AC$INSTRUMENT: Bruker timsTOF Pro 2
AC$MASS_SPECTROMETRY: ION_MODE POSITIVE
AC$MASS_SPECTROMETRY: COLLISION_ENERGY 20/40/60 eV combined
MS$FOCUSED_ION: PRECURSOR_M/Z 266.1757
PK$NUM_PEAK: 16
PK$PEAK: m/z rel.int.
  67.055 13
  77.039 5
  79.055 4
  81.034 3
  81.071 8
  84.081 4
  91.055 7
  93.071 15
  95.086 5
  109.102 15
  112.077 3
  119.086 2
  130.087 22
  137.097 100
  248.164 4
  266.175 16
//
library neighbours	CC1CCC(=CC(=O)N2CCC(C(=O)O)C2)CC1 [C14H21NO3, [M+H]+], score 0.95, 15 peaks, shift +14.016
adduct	[M+H]+
formula	C15H23NO3
fragments	137.097 C9H13O+, 130.087 C6H12NO2+, 109.102 C8H13+, 93.071 C7H9+, 67.055 C5H7+
diagnostic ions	84.081 = tetrahydropyridinium (piperidine type)
groups	carboxylic acid; amide; piperidine
smiles	CC1CCC(=CC(=O)N2CCCC(C(=O)O)C2)CC1
